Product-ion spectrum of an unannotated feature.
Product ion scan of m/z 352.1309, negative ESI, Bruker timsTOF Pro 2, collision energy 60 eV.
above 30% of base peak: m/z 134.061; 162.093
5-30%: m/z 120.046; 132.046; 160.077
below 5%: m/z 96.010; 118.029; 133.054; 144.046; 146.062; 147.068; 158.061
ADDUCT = [M-H]-
NEUTRAL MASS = 353.1376
FRAGMENTS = 162.093 C10H12NO-, 160.077 C10H10NO-, 158.061 C10H8NO-, 146.062 C9H8NO-, 144.046 C9H6NO-, 134.061 C8H8NO-, 132.046 C8H6NO-, 120.046 C7H6NO-
FORMULA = C19H19N3O4
SMILES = CC1CCN(C(=O)CCc2nc(-c3ccco3)no2)c2c(O)cccc21
